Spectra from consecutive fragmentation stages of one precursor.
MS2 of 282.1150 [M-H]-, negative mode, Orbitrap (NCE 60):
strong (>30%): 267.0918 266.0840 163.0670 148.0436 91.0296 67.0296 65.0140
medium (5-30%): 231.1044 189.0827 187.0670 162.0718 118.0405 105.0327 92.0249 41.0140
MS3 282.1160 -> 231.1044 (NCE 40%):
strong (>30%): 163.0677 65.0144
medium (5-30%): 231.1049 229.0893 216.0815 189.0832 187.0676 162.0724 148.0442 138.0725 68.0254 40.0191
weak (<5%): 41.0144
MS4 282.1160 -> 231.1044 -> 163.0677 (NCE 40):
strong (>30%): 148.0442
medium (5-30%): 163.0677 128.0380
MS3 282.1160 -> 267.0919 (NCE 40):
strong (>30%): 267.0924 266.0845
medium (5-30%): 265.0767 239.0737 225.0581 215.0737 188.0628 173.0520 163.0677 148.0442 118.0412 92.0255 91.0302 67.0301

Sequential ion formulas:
C15H13FN5- -(C3HN)-> C12H12FN4-
C15H13FN5- -(CH3)-> C14H10FN5-
1. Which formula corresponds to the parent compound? C15H14FN5
2. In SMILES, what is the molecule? CCc1cc(Nc2cc(-n3ccnc3)ncn2)ccc1F
